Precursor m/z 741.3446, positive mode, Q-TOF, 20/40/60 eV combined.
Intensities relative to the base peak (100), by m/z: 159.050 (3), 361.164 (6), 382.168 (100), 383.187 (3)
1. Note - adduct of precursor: [2M+Na]+
2. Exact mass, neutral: 359.1780
3. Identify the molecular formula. C18H25N5OS
4. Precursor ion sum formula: C36H50N10NaO2S2+
5. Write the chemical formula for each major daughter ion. 382.168 C18H25N5NaOS+
6. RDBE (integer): 9
